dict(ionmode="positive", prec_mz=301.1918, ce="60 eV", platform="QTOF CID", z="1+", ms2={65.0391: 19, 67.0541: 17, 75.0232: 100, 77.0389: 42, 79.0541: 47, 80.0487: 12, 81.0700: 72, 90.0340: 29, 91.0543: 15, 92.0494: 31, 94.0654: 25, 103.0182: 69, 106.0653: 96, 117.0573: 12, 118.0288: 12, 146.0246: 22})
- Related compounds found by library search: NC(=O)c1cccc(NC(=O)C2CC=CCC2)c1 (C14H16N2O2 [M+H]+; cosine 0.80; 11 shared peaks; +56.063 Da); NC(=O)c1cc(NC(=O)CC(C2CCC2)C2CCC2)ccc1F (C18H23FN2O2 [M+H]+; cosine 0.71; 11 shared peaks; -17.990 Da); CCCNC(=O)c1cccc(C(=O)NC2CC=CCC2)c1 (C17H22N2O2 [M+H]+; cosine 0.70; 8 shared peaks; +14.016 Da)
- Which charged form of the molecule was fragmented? [M+H]+
- Formulas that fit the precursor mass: C10H26ClFN6O (+1.5 ppm), C18H24N2O2 (+2.5 ppm), C17H29ClO2 (-3.6 ppm); 17 CHNOPSFCl formulas within 10 ppm
- Chemical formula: C18H24N2O2
- Main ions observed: 106.0653 C7H8N+; 103.0182 C7H3O+; 81.0700 C6H9+; 79.0541 C6H7+; 75.0232 C6H3+
- Characteristic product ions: 77.0389 = phenyl
- Which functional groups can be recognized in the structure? amide, benzene ring
- Can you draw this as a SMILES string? CNC(=O)c1cccc(NC(=O)C2C(C=C(C)C)C2(C)C)c1
- What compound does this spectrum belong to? 3-[2,2-dimethyl-3-(2-methylprop-1-en-1-yl)cyclopropaneamido]-N-methylbenzamide
